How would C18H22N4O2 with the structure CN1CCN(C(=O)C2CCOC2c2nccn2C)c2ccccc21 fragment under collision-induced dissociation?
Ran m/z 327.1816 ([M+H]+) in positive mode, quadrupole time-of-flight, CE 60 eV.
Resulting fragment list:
147.092=1.000 = C9H11N2+
133.076=0.769 = C8H9N2+
111.056=0.678 = C5H7N2O+
171.068=0.666
132.068=0.643 = C8H8N2+
83.060=0.602 = C4H7N2+
227.118=0.523 = C14H15N2O+
169.077=0.478 = C11H9N2+
109.040=0.476 = C5H5N2O+
97.029=0.460 = C5H5O2+
131.061=0.403 = C8H7N2+
211.087=0.395 = C13H11N2O+
197.072=0.391 = C12H9N2O+
184.100=0.368 = C12H12N2+
119.061=0.359 = C7H7N2+
121.076=0.357 = C7H9N2+
106.066=0.326 = C7H8N+
199.087=0.324 = C12H11N2O+
120.068=0.320 = C7H8N2+
183.092=0.271 = C12H11N2+
Collision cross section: 174.8
